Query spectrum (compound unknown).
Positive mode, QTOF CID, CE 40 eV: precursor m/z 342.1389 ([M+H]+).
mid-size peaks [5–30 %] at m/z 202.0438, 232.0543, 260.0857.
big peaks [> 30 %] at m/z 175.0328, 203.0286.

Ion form [M+H]+; neutral M computed as 342.1389 - 1.0073 = 341.1316.
Mass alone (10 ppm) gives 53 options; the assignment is C17H19N5OS, error +1.7 ppm, RDBE 11.
Fragment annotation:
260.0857 C13H14N3OS+, loss of C4H6N2
232.0543 C11H10N3OS+, loss of C6H10N2
203.0286 C10H7N2OS+, loss of C7H13N3
202.0438 C10H8N3S+, loss of C7H12N2O
175.0328 C9H7N2S+, loss of C8H13N3O
Verdict: Cc1nccn1CCCNC(=O)Cc1csc(-c2ccccn2)n1 (formula C17H19N5OS).
